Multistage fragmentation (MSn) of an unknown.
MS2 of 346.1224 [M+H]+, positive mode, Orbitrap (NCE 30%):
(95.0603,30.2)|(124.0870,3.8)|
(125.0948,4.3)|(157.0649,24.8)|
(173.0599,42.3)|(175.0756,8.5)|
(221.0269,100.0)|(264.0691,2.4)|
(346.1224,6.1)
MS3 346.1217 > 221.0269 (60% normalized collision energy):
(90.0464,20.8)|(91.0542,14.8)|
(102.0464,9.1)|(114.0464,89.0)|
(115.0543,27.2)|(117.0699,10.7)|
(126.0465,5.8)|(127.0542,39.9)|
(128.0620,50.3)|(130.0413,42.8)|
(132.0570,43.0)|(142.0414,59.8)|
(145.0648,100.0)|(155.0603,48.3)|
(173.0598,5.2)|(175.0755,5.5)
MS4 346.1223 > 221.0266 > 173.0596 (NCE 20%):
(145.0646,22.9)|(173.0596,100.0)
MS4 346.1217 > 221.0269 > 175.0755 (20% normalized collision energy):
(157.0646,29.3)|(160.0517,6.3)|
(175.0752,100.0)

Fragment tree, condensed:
C17H20N3O3S+ -(C6H11N3)-> C11H9O3S+ -(OS)-> C11H9O2+
1. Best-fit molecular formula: C17H19N3O3S
2. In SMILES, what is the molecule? COc1ccc(S(=O)(=O)N(C)Cc2cnn(C)c2)c2ccccc12
